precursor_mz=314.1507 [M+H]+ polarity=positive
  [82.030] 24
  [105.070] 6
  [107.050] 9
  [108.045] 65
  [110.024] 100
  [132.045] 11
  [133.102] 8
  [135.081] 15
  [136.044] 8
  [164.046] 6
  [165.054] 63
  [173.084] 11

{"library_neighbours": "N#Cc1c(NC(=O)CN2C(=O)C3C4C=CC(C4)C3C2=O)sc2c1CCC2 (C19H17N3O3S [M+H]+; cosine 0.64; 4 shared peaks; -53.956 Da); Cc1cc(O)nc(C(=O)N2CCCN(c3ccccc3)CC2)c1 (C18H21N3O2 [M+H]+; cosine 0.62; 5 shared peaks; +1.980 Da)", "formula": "C17H19N3O3", "fragments": "164.046 C7H6N3O2+, 135.081 C9H11O+, 133.102 C10H13+, 107.050 C7H7O+, 82.030 C4H4NO+", "smiles": "Cc1ncoc1-c1nnc(COc2ccc(C(C)(C)C)cc2)o1", "instrument": "Bruker timsTOF Pro 2", "collision_energy": "40 eV", "ccs": "181.9"}
